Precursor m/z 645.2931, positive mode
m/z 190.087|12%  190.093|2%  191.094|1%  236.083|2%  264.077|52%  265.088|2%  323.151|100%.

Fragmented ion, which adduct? [2M+H]+. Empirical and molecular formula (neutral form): C18H18N4O2. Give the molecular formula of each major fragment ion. 323.151 C18H19N4O2+; 264.077 C15H10N3O2+; 190.087 C11H12NO2+. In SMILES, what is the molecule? CCCNC(=O)c1cccc(C(=O)Nc2cccc3cn[nH]c23)c1. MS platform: Bruker timsTOF Pro 2. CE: 20/40/60 eV combined. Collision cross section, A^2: 272.6.
